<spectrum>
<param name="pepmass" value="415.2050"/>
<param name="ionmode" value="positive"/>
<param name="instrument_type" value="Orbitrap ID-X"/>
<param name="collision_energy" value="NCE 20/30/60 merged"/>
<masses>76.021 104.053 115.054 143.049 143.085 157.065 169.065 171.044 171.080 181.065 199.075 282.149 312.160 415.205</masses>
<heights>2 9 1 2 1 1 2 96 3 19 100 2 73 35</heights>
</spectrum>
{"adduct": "[M+H]+", "fragments": "312.160 C19H22NO3+; 199.075 C13H11O2+; 181.065 C13H9O+; 171.044 C11H7O2+; 104.053 C4H10NS+", "formula": "C23H30N2O3S", "rdbe": "10", "groups": "amide, tertiary amine, thioether, benzene ring", "smiles": "CCOc1ccc2ccccc2c1C(=O)NCC1(N2CCSCC2)CCOCC1"}
